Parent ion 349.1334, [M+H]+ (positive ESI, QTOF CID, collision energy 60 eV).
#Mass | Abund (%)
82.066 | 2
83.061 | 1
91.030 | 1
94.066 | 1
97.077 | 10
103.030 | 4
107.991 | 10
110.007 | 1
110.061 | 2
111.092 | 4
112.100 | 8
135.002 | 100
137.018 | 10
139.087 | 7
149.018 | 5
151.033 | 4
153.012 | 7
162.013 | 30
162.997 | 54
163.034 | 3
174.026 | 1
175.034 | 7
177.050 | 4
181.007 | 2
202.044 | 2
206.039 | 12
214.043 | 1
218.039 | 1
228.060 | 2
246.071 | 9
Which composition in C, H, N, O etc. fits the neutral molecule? C16H20N4O3S
Connectivity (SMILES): O=C(CCN1CCN(C(=O)c2nc3cccnc3s2)CC1C)OC
